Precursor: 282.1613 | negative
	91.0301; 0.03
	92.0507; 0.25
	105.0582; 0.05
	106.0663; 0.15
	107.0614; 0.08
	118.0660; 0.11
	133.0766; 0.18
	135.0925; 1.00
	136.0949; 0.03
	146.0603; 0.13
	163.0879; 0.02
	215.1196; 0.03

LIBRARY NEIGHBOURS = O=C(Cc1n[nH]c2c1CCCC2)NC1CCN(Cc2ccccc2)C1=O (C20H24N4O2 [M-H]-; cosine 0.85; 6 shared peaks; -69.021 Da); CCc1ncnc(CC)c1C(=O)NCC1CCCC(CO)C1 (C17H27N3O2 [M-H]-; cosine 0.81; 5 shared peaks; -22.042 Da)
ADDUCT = [M-H]-
CANDIDATE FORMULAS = C17H21N3O (+0.4 ppm), C14H22FN3O2 (-3.6 ppm), C16H26ClNO (-6.1 ppm), C11H26ClN3O3 (+8.1 ppm); 14 CHNOPSFCl formulas within 10 ppm
FORMULA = C17H21N3O
RDBE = 9
SMILES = O=C(CCN1CCCC1c1ccc[nH]1)Nc1ccccc1
INSTRUMENT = Bruker timsTOF Pro 2
COLLISION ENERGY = 40 eV
CCS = 167.4
